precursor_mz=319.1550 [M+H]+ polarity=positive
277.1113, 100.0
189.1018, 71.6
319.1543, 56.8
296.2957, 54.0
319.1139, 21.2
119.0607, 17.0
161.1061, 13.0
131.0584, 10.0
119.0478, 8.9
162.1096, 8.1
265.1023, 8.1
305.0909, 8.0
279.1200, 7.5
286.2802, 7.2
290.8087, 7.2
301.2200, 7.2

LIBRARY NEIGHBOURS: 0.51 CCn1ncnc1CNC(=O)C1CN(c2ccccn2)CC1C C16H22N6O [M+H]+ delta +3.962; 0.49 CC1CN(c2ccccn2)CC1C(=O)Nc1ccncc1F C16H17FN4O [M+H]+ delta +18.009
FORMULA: C19H18N4O
SMILES: CC(C)c1ccc(-c2noc(CNc3ccc(C#N)cc3)n2)cc1
INSTRUMENT: Bruker timsTOF Pro 2
COLLISION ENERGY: 20 eV
CCS: 276.7
